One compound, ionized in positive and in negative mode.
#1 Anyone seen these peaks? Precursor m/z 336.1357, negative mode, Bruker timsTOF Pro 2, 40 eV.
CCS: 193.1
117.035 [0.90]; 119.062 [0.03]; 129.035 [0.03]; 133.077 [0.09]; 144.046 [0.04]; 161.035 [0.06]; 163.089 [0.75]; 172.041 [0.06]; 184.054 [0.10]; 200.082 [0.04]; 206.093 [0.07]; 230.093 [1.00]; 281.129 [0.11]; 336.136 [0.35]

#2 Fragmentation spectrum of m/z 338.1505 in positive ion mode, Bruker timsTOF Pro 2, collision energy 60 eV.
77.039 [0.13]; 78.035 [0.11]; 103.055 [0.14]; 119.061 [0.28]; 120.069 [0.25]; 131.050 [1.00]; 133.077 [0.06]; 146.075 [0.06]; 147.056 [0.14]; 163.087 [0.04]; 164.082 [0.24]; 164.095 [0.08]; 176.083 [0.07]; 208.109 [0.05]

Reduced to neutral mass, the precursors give 337.1430 from 336.1357 as [M-H]-, 337.1432 from 338.1505 as [M+H]+.
1. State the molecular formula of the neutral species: C19H19N3O3
2. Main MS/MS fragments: from the [M-H]- precursor, 206.093 C10H12N3O2-, 172.041 C10H6NO2-, 163.089 C9H11N2O-, 133.077 C8H9N2-, 117.035 C8H5O-
3. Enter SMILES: O=C(NCc1cc2ccccc2o1)c1ccc(N2CCOCC2)nc1
